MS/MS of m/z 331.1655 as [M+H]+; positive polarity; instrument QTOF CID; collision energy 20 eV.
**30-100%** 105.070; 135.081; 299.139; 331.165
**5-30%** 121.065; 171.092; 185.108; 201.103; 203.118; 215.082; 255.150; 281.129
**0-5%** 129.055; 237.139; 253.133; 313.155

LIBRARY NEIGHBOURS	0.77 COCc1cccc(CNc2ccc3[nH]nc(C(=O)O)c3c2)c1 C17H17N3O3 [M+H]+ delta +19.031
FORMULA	C18H22N2O4
PRECURSOR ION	C18H23N2O4+
SMILES	COCc1cccc(Cn2cc(C3OCCCC3C(=O)O)cn2)c1
